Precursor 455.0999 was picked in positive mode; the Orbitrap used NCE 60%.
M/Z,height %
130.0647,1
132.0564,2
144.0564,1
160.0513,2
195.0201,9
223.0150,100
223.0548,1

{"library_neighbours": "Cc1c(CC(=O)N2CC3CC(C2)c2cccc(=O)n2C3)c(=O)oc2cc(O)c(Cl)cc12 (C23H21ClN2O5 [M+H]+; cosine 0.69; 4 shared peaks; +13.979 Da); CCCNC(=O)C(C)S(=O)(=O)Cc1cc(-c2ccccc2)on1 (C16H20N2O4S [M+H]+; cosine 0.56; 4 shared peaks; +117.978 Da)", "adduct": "[M+H]+", "formula": "C23H19ClN2O6", "fragments": "223.0150 C11H8ClO3+, 195.0201 C10H8ClO2+", "groups": "carboxylic acid, amide, phenol, benzene ring, indole, aryl chloride", "smiles": "Cc1c(CC(=O)NC(Cc2c[nH]c3ccccc23)C(=O)O)c(=O)oc2cc(O)c(Cl)cc12"}
